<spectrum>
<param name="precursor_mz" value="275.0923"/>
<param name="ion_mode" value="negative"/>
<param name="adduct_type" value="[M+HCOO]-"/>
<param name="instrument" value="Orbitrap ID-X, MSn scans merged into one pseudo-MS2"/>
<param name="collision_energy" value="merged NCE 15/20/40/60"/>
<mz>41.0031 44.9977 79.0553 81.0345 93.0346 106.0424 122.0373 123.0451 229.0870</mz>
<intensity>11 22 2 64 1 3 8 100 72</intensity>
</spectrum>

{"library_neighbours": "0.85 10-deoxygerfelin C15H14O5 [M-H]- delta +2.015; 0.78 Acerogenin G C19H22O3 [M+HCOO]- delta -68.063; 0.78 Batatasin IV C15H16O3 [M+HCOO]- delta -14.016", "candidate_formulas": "C14H14O3 (-0.9 ppm), C6H16ClFN4O2 (-2.1 ppm), C9H14F4O2 (+4.8 ppm); 9 CHNOPSFCl formulas within 5 ppm", "formula": "C14H14O3", "class": "Stilbenes", "np_class": "Shikimates and Phenylpropanoids / Stilbenoids", "smiles": "Oc1ccc(CCc2cc(O)cc(O)c2)cc1", "name": "Dihydroresveratrol"}
